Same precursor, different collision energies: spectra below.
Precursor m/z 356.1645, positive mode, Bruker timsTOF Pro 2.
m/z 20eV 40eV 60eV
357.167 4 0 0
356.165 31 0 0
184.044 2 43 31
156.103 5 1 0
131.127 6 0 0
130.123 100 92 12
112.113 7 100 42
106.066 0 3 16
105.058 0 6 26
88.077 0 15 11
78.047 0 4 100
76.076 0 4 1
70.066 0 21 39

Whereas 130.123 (C7H16NO+) is the most intense fragment under gentle conditions, 78.047 (C6H6+) prevails under harsh ones.
In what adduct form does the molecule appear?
[M+H]+
Proposed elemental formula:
C16H25N3O4S
Candidate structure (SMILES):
CCC1CN(C(=O)NCc2cccc(NS(C)(=O)=O)c2)CC(C)O1
Which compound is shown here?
2-ethyl-N-[(3-methanesulfonamidophenyl)methyl]-6-methylmorpholine-4-carboxamide
